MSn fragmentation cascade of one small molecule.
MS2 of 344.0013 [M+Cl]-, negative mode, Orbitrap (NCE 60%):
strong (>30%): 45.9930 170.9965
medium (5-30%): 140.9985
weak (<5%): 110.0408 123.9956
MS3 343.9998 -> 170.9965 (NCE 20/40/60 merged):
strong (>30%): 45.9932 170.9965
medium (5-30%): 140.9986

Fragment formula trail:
C13H9Cl2FN3O3- -(C7H5ClFNO)-> C6H4ClN2O2-
Formula: C13H9ClFN3O3
Smiles: O=C(Nc1ccc(F)cc1)Nc1ccc(Cl)c([N+](=O)[O-])c1
Name: DTHIB
